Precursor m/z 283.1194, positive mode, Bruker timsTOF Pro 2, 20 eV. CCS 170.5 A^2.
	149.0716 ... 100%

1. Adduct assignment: [M+H]+
2. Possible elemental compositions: C7H16ClFN8O (+0.6 ppm), C15H14N4O2 (+1.6 ppm), C15H22OS2 (+3.2 ppm), C12H18ClF3N2 (+3.8 ppm), C14H19ClN2O2 (-4.9 ppm); 26 CHNOPSFCl formulas within 10 ppm
3. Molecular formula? C15H14N4O2
4. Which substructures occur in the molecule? amide, phenol, nitrile, benzene ring, pyrazole
5. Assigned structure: N#Cc1ccc(O)c(NC(=O)c2[nH]nc3c2CCCC3)c1
